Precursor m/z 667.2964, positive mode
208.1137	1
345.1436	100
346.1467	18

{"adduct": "[2M+Na]+", "formula": "C17H18N6O", "rdbe": "12", "groups": "amide; benzene ring; pyrimidine", "smiles": "Cc1nc(C(NC(=O)CCc2ccncn2)c2ccccc2)n[nH]1", "instrument": "Bruker timsTOF Pro 2", "collision_energy": "40 eV", "ccs": "253.7"}
